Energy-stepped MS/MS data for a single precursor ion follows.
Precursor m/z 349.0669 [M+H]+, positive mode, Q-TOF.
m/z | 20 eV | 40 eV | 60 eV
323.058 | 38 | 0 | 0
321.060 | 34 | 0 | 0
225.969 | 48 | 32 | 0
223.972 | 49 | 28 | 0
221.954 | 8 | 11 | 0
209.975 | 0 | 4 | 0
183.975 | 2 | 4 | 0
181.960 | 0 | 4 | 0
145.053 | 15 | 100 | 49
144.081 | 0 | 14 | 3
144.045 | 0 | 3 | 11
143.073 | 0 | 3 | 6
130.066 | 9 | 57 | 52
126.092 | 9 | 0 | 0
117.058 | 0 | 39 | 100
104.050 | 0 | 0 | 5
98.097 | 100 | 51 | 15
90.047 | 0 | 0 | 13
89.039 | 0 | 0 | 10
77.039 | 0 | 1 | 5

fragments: 145.053 C7H5N4+; 98.097 C6H12N+
formula: C15H17BrN4O
smiles: C1CCCN(C(=O)c2cn(-c3ccccc3Br)nn2)CC1
